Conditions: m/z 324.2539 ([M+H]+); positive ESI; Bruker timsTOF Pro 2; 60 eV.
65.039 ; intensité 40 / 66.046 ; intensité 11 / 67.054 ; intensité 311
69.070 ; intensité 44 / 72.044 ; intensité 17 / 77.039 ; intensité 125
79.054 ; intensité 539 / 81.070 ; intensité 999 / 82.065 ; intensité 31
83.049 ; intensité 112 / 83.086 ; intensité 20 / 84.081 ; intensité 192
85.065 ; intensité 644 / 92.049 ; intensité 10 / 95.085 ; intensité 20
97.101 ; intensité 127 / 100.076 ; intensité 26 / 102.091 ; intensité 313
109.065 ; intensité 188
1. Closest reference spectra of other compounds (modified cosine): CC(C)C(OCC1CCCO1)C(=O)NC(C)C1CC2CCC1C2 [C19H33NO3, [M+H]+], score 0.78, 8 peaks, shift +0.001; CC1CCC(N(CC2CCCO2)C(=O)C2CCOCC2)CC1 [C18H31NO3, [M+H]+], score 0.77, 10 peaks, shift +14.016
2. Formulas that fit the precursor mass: C12H33N7OS (-0.3 ppm), C19H33NO3 (+1.8 ppm), C13H34N5O2P (+5.0 ppm), C14H31F2N5O (-9.4 ppm); 10 CHNOPSFCl formulas within 10 ppm
3. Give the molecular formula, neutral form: C19H33NO3
4. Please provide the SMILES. CC1CCC(N(CC2CCCO2)C(=O)CC2(O)CCCC2)CC1
5. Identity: 2-(1-hydroxycyclopentyl)-N-(4-methylcyclohexyl)-N-[(oxolan-2-yl)methyl]acetamide
